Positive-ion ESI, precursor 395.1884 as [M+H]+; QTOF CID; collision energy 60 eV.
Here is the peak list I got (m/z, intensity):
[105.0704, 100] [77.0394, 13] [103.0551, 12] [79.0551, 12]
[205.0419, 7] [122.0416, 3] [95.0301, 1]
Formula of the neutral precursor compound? C22H23FN4O2. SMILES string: Cc1ccccc1CN1CCN(C(=O)c2nn(-c3ccc(F)cc3)cc2O)CC1. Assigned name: 1-(4-fluorophenyl)-3-{4-[(2-methylphenyl)methyl]piperazine-1-carbonyl}-1H-pyrazol-4-ol.
